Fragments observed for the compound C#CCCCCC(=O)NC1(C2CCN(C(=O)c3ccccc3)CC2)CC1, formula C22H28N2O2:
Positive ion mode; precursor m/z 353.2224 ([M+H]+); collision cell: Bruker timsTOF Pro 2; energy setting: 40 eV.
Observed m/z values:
|mass/charge|Int.|assignment|
|:---|:---|:---|
|77.039|0.15|C6H5+|
|79.055|0.04|C6H7+|
|81.070|0.05|C6H9+|
|105.034|1.00|C7H5O+|
|124.113|0.09|C8H14N+|
|228.139|0.04|C15H18NO+|
|245.166|0.05|C15H21N2O+|
